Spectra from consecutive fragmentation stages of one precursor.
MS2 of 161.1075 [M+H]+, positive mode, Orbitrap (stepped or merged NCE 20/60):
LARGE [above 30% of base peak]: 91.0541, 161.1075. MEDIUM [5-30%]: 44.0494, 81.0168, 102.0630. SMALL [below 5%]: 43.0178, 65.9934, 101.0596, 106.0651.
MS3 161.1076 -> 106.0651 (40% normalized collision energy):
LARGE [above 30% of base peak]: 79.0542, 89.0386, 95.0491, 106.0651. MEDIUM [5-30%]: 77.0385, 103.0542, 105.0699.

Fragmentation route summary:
C10H13N2+ -(C3H5N)-> C7H8N+
FORMULA: C10H12N2
CLASS: Benzenoids > Benzene and substituted derivatives
SMILES: c1ccc(CC2=NCCN2)cc1
NAME: 2-(phenylmethyl)-4,5-dihydro-1H-imidazol-3-ium
